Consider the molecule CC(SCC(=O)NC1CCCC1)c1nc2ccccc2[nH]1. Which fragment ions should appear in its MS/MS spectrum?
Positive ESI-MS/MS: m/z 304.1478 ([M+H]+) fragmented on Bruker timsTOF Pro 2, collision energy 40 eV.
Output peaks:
179.0443 = 49, 177.0488 = 913 = C9H9N2S+, 145.0765 = 1000 = C9H9N2+, 143.0607 = 127 = C9H7N2+, 119.0608 = 99 = C7H7N2+, 92.0498 = 74 = C6H6N+
Ion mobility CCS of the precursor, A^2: 176.3
